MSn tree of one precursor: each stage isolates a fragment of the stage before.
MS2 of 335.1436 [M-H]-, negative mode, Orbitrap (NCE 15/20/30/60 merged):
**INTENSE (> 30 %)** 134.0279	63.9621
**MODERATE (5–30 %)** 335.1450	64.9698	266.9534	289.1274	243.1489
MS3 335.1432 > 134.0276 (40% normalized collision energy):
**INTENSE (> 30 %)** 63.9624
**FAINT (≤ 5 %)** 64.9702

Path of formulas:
C17H23N2O3S- -(C13H15NO)-> C4H8NO2S-
Formula: C17H24N2O3S
Smiles: O=C(NC(c1ccccc1)C1CCCC1)N1CCS(=O)(=O)CC1
